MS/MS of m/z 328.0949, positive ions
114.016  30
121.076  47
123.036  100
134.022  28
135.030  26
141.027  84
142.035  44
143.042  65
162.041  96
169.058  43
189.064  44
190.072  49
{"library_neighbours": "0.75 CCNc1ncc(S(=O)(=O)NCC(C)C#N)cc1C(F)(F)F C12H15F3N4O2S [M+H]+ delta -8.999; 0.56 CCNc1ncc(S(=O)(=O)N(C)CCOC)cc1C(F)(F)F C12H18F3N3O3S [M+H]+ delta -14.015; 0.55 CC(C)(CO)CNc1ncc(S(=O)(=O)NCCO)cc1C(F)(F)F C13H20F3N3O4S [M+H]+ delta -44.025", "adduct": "[M+H]+", "neutral_mass": "327.0864", "formula": "C11H16F3N3O3S", "fragments": "189.064 C8H8F3N2+; 121.076 C7H9N2+", "rdbe": "4", "smiles": "CCNc1ncc(S(=O)(=O)N(C)CCO)cc1C(F)(F)F", "instrument": "Bruker timsTOF Pro 2", "collision_energy": "60 eV", "ccs": "168.7"}
